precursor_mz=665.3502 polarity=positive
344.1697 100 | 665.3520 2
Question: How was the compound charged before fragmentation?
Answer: [2M+Na]+
Question: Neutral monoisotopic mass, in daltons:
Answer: 321.1801
Question: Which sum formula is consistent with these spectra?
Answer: C15H23N5O3
Question: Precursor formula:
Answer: C30H46N10NaO6+
Question: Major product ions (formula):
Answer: 344.1697 C15H23N5NaO3+
Question: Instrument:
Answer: Bruker timsTOF Pro 2
Question: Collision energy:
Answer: 20 eV
Question: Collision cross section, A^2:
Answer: 253.2
